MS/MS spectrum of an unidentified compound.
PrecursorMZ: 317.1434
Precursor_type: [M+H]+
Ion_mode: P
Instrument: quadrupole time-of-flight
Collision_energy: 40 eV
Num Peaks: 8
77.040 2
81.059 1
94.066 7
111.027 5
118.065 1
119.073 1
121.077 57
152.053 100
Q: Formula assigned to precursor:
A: C16H21N4OS+
Q: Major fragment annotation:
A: 152.053 C8H10NS+; 121.077 C7H9N2+; 94.066 C6H8N+
Q: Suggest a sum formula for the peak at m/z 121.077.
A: C7H9N2+
Q: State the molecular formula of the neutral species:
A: C16H20N4OS
Q: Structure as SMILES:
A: O=C(NCc1nc2c(s1)CCCC2)C1CCc2cn[nH]c2C1
